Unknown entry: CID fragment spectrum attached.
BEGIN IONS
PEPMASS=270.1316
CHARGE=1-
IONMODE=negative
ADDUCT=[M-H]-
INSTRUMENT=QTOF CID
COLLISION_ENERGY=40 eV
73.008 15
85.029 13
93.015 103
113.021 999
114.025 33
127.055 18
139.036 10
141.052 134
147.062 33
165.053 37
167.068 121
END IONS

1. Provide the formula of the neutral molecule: C14H19F2NO2
2. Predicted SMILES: CC(CCc1ccc(F)c(F)c1)NC(=O)C(C)(C)O
